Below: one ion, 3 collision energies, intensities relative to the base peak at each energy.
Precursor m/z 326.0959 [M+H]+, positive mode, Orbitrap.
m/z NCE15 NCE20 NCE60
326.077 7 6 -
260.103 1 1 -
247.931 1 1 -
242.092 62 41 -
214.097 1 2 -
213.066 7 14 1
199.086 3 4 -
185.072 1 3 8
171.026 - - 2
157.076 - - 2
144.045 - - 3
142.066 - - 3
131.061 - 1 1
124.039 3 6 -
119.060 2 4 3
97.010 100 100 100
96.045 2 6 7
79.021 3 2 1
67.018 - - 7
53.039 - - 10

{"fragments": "242.092 C13H12N3O2+, 213.066 C12H9N2O2+, 97.010 C5H5S+", "formula": "C17H15N3O2S", "smiles": "O=C1CC(c2nc(-c3ccccc3)no2)CN1Cc1cccs1"}
